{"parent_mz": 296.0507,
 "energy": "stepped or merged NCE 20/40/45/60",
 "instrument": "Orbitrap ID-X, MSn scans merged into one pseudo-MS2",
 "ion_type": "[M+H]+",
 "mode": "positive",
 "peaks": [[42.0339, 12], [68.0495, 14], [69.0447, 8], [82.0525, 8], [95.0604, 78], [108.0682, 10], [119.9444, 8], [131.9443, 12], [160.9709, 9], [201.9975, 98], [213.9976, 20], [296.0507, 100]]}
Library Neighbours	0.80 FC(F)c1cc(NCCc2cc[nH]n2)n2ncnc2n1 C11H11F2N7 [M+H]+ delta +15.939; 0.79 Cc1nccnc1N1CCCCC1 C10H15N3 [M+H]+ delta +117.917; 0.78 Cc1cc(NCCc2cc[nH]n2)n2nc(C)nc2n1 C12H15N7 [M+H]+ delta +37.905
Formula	C11H14BrN5
Precursor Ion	C11H15BrN5+
Fragments	213.9976 C7H9BrN3+; 201.9975 C6H9BrN3+; 95.0604 C5H7N2+
Groups	pyrazole, pyrimidine, aryl bromide
Smiles	Cc1nc(C)c(Br)c(NCCc2ccn[nH]2)n1
